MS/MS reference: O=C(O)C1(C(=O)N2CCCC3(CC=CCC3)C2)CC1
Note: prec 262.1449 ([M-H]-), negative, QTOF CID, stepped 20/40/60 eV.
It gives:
84.0448; 0.045 / 121.1016; 0.027 / 126.0920; 0.120 / 202.1239; 0.078 / 216.1394; 0.090 / 218.1548; 1.000 / 262.1445; 0.494
CCS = 175.4
